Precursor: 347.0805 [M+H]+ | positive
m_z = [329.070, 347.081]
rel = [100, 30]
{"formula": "C15H14N4O4S", "fragments": "329.070 C15H13N4O3S+", "neutral_losses": "H2O (water) to 329.070", "groups": "carboxylic acid; benzene ring; imidazole; pyrimidine", "smiles": "c1cccc(Sc2nc3c(=O)n(C)c(=O)n(C)c3n2C)c1C(=O)O", "instrument": "Orbitrap ID-X", "collision_energy": "20% (normalized)"}
